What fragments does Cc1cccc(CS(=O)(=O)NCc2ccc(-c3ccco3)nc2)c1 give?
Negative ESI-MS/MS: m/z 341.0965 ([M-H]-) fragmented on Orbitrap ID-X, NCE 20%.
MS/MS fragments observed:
strong (>30%): 63.9619 [O2S-] 341.0964 [C18H17N2O3S-]
medium (5-30%): 169.0321 [C8H9O2S-]
weak (<5%): 208.0436
